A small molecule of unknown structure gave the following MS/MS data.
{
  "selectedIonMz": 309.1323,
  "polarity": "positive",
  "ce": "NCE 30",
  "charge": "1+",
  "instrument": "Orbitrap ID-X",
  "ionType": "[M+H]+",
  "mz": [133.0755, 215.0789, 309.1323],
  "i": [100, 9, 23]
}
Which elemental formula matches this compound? C15H15F3N4. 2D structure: CN(c1ccc(C(F)(F)F)cn1)C1CN(c2ccccn2)C1.
